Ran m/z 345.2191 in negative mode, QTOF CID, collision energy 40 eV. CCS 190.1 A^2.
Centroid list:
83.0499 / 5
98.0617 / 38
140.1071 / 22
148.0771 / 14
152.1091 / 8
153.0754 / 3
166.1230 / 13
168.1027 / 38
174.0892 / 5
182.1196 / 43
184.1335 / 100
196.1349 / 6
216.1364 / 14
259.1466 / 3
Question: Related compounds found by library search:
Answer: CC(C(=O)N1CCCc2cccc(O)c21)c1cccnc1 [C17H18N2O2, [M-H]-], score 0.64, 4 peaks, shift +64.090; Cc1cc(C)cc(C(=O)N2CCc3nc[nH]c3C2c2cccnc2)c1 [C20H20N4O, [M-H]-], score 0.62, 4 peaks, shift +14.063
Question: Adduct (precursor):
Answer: [M-H]-
Question: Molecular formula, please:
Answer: C20H30N2O3
Question: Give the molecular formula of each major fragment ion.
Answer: 184.1335 C10H18NO2-; 182.1196 C10H16NO2-; 98.0617 C5H8NO-
Question: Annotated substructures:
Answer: amide, alcohol, benzene ring, piperidine
Question: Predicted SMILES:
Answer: Cc1cc(C)cc(C(=O)N2CCCC(C(=O)NC(C)(C)C(C)O)C2)c1
Question: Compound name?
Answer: 1-(3,5-dimethylbenzoyl)-N-(3-hydroxy-2-methylbutan-2-yl)piperidine-3-carboxamide
